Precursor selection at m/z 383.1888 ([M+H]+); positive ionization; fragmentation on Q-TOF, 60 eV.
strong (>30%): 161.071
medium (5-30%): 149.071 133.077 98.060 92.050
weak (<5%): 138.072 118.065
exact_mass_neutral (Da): 382.1805. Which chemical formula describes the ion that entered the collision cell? C21H24FN4O2+. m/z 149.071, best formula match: C8H9N2O+. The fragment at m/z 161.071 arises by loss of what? C12H15FN2O. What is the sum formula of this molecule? C21H23FN4O2. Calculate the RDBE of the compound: 12. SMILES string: Cn1c(=O)n(CCC(=O)N2CCNCC2c2cccc(F)c2)c2ccccc21. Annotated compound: 1-{3-[2-(3-fluorophenyl)piperazin-1-yl]-3-oxopropyl}-3-methyl-2,3-dihydro-1H-1,3-benzodiazol-2-one.
